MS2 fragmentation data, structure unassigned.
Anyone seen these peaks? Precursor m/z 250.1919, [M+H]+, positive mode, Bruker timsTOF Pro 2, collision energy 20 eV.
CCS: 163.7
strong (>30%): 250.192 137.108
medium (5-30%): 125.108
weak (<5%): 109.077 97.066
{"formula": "C14H23N3O", "smiles": "CCn1nc(C)c(CNC(=O)C2CC2(C)C)c1C"}
